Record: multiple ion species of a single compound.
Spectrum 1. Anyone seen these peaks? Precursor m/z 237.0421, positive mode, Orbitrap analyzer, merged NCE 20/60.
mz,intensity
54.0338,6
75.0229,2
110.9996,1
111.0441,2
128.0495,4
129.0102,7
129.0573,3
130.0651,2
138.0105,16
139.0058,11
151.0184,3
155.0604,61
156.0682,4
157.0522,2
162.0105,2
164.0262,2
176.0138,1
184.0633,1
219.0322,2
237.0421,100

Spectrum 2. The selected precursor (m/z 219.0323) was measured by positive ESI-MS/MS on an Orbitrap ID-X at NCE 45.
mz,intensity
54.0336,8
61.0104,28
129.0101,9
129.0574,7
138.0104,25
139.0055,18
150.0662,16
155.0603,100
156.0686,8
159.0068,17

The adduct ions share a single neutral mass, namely 236.0348 from 237.0421 as [M+H]+; 236.0356 from 219.0323 as [M+H-H2O]+.
formula: C11H9ClN2O2
fragments: from the [M+H]+ precursor, 156.0682 C10H8N2+, 155.0604 C10H7N2+
smiles: Cc1cn(-c2ccccc2Cl)nc1C(=O)O
